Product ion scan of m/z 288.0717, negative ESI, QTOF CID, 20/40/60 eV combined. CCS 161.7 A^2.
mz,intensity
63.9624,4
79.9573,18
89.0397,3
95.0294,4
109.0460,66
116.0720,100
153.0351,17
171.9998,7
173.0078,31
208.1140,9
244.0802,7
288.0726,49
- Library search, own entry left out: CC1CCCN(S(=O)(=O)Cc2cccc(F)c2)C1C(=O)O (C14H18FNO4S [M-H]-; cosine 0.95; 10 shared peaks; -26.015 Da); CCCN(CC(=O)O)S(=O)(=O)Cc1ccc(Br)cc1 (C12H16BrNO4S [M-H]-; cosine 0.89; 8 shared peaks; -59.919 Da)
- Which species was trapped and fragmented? [M-H]-
- What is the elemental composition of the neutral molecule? C12H16FNO4S
- How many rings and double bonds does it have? 5
- Elucidated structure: CCCN(CC(=O)O)S(=O)(=O)Cc1cccc(F)c1
- Which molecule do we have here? 2-[N-propyl(3-fluorophenyl)methanesulfonamido]acetic acid
